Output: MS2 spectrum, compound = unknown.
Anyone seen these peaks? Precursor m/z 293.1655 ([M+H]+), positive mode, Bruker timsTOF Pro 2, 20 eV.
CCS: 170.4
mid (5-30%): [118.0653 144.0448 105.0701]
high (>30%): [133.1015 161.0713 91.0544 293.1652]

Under [M+H]+, neutral M equals 293.1655 - 1.0073 = 292.1582 Da.
16 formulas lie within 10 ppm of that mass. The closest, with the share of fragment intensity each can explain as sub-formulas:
C16H21FN2O2 -1.7 ppm, 100%
C19H20N2O +2.3 ppm, 100%
C16H24N2OS -9.3 ppm, 100%
Parsimony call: C19H20N2O (+2.3 ppm, RDBE 11) beats C16H21FN2O2, which covers the fragments equally but needs more heteroatom kinds.
Main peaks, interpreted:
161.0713 C9H9N2O+, loss of C10H12
144.0448 C9H6NO+, loss of C10H15N
133.1015 C10H13+, loss of C9H8N2O
118.0653 C8H8N+, loss of C11H13NO
91.0544 C7H7+, loss of C12H14N2O; benzyl/tropylium
We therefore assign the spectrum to CC(C)C(NC(=O)c1c[nH]c2ccccc12)c1ccccc1, a compound of formula C19H20N2O.
